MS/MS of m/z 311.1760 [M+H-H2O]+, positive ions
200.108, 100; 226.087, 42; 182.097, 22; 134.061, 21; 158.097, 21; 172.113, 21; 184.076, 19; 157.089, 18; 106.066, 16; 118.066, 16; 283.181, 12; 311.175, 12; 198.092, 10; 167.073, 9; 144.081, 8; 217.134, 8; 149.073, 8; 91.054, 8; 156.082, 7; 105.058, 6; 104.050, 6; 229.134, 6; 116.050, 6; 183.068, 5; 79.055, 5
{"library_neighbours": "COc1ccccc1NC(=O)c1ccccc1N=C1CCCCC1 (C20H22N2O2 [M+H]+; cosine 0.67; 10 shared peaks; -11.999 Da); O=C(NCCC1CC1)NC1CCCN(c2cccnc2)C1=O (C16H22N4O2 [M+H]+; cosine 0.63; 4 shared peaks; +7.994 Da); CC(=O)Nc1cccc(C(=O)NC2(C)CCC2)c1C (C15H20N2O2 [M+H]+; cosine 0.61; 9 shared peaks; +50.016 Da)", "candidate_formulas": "C11H26ClFN6O2 (+0.9 ppm), C19H24N2O3 (+1.8 ppm), C14H25ClN6O (+4.4 ppm), C15H30ClFO4 (-7.2 ppm), C12H29FN4OS2 (+7.9 ppm); 38 CHNOPSFCl formulas within 10 ppm", "formula": "C19H24N2O3", "fragments": "226.087 C14H12NO2+, 200.108 C13H14NO+, 182.097 C13H12N+", "smiles": "c1c(C(=O)NC2CCCC2)ccc(NCc2ccc(CO)o2)c1C", "instrument": "Bruker timsTOF Pro 2", "collision_energy": "stepped 20/40/60 eV", "ccs": "189.1"}
